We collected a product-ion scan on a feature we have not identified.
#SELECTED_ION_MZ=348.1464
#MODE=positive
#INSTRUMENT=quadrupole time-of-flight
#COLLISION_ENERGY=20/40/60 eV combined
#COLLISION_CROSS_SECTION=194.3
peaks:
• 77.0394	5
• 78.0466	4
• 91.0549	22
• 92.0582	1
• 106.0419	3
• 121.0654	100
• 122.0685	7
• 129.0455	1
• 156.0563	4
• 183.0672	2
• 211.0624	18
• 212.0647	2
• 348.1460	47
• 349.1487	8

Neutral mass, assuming [M+H]+: 348.1464 - 1.0073 = 347.1391 Da.
Tolerance 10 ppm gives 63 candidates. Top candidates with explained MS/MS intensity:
C16H18FN5O3 -0.7 ppm, 95%
C17H22N3O3P -2.2 ppm, 95%
C19H17N5O2 +2.6 ppm, 94%
C13H19F2N5O4 -4.0 ppm, 95%
Tied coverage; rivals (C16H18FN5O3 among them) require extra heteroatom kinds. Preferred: C19H17N5O2, +2.6 ppm, RDBE 14.
Working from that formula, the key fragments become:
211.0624 C11H7N4O+, loss of C8H11NO
156.0563 C9H6N3+, loss of C10H12N2O2
121.0654 C8H9O+, loss of C11H9N5O
91.0549 C7H7+, loss of C12H11N5O2; benzyl/tropylium
78.0466 C6H6+, loss of C13H12N5O2
77.0394 C6H5+, loss of C13H13N5O2; phenyl
Portions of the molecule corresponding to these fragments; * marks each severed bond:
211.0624 *C(=O)c1ccc(-n2ncc(C#N)c2N)cc1
156.0563 *c1ccc(-n2ncc(*)c2N)cc1
121.0654 *Cc1cccc(OC)c1
91.0549 *Cc1cccc(*)c1
Here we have 4-(5-amino-4-cyano-1H-pyrazol-1-yl)-N-[(3-methoxyphenyl)methyl]benzamide, C19H17N5O2, whose SMILES is COc1cccc(CNC(=O)c2ccc(-n3ncc(C#N)c3N)cc2)c1.
A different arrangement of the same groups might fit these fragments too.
